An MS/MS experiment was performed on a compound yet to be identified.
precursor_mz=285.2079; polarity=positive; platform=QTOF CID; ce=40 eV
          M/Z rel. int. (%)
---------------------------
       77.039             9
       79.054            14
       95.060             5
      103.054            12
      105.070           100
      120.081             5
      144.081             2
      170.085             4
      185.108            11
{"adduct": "[M+H]+", "formula": "C17H24N4", "smiles": "Cc1n[nH]cc1CNCc1cccc(CN2CCCC2)c1"}
